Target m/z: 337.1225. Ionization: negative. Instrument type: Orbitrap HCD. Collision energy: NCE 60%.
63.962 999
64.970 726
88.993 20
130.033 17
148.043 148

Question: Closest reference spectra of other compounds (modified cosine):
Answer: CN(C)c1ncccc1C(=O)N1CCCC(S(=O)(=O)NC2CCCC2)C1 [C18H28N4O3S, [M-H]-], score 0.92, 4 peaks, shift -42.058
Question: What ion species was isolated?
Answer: [M-H]-
Question: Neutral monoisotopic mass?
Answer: 338.1300
Question: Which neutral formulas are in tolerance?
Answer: C16H22N2O4S (-0.7 ppm), C10H21F3N2O7 (-0.9 ppm), C19H18F4O (+1.2 ppm), C13H20F2N2O6 (+2.5 ppm); 36 CHNOPSFCl formulas within 5 ppm
Question: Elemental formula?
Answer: C16H22N2O4S
Question: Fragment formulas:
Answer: 148.043 C5H10NO2S-; 64.970 HO2S-; 63.962 O2S-
Question: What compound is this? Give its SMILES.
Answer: O=C(O)C1CCCN(S(=O)(=O)N(Cc2ccccc2)C2CC2)C1
